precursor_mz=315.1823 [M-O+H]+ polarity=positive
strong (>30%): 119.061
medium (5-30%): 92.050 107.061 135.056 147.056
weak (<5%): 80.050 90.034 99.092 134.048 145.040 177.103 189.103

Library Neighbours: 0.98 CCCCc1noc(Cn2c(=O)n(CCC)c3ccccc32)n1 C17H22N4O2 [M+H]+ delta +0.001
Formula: C17H22N4O3
Smiles: CC1Cc2c(nn(C)c2C(=O)NCCn2ccccc2=O)C(C)O1
Instrument: Bruker timsTOF Pro 2
Collision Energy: 60 eV
Ccs: 177.3
